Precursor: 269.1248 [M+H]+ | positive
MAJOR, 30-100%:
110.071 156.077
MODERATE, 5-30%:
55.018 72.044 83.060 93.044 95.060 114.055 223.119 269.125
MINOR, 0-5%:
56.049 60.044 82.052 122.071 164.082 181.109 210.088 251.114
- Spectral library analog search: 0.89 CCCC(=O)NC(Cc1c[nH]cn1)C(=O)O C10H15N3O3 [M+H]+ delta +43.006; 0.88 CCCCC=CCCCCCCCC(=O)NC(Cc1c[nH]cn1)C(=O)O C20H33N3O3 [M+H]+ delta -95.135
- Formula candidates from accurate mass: C11H22ClFN2S (-0.4 ppm), C11H16N4O4 (+1.4 ppm), C9H18F2N4OS (+2.2 ppm), C11H24O3S2 (+3.1 ppm); 8 CHNOPSFCl formulas within 5 ppm
- What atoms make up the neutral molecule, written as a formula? C11H16N4O4
- Which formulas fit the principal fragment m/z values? 156.077 C6H10N3O2+; 110.071 C5H8N3+; 72.044 C3H6NO+
- Class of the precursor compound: Organic acids and derivatives > Peptidomimetics > Hybrid peptides
- Identify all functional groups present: carboxylic acid, amide, imidazole
- Candidate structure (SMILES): N(C(=O)CCNC(C)=O)C(Cc1cnc[nH]1)C(=O)O
- Identify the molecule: Acetylcarnosine
- MS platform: Orbitrap ID-X
- Which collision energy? stepped or merged NCE 20/30/60
